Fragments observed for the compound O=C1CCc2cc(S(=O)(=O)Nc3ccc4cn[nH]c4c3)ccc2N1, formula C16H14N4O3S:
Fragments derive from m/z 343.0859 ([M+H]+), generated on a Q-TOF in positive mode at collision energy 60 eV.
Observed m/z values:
**abundant, 30-100%** 105.0477,106.0535,133.0643 [C9H9O+]
**less abundant, 5-30%** 78.0348,79.0427,104.0503 [C7H6N+],132.0564 [C7H6N3+],147.0683
**low abundance, 0-5%** 117.0592,118.0663 [C8H8N+]
CCS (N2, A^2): 190.6
